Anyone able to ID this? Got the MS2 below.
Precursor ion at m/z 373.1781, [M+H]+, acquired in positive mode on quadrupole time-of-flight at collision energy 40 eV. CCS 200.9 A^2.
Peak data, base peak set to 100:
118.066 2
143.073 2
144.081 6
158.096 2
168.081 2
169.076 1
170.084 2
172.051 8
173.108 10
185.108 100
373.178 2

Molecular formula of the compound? C21H20N6O
Structure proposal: Cc1nn(-c2ccccc2)c(C)c1CNC(=O)c1ccc(-n2cncn2)cc1
